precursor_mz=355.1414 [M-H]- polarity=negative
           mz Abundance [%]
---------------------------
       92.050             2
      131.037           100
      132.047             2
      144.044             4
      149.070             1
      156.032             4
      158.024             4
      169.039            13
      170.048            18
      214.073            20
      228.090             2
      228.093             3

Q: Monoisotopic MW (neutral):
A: 356.1485
Q: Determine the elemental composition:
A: C18H20N4O4
Q: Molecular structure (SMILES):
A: COc1ccc2[nH]c(C(=O)N3CC(C)OC(c4nc(C)no4)C3)cc2c1
Q: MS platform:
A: Bruker timsTOF Pro 2
Q: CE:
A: 60 eV
Q: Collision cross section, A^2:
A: 194.0
